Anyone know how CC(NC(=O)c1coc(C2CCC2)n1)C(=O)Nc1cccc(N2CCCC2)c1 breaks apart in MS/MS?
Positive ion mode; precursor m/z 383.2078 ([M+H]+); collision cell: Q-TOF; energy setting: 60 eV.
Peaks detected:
67.0548|4;94.0655|7 [C6H8N+];121.0765|9 [C7H9N2+];122.0241|5 [C6H4NO2+];122.0605|9 [C7H8NO+];146.0970|3 [C10H12N+];150.0551|100 [C8H8NO2+];161.1076|4 [C10H13N2+];163.1233|13 [C10H15N2+];168.0658|5
Collision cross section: 205.7
